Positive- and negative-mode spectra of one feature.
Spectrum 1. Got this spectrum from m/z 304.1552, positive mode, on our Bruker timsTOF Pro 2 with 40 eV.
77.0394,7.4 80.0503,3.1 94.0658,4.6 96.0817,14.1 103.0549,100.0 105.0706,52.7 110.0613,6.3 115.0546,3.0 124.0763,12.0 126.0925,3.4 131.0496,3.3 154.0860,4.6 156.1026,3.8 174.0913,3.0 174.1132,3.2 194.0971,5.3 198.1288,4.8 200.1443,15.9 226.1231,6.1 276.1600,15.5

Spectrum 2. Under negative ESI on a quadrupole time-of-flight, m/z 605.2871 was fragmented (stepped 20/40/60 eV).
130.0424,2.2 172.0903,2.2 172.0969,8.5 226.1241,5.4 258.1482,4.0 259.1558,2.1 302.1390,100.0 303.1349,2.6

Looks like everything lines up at 303.1479 from 304.1552 as [M+H]+; 303.1472 from 605.2871 as [2M-H]- neutral.
FORMULA	C17H21NO4
FRAGMENTS	from the [M+H]+ precursor, 276.1600 C16H22NO3+, 200.1443 C14H18N+, 105.0706 C8H9+, 103.0549 C8H7+, 96.0817 C6H10N+
SMILES	COCC1(C(=O)O)CCCN(C(=O)C2Cc3ccccc32)C1
NAME	1-{bicyclo[4.2.0]octa-1,3,5-triene-7-carbonyl}-3-(methoxymethyl)piperidine-3-carboxylic acid
